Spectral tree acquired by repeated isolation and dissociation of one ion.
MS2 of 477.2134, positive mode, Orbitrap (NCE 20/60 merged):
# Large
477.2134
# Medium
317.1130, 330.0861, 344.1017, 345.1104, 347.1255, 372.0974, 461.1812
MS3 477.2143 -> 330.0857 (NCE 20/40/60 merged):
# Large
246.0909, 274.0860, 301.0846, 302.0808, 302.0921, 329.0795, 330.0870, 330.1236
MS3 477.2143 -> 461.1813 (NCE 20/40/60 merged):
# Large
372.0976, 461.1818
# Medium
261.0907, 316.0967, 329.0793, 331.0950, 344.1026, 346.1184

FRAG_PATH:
C26H29N4O5+ -(CH4)-> C25H25N4O5+
Which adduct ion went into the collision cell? [M+H]+
Candidate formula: C26H28N4O5
Compound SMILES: c1(C(=O)NCCCOC)cc(-c2ccc(OC)c(OC)c2)nc2n[nH]c(-c3ccc(OC)cc3)c12
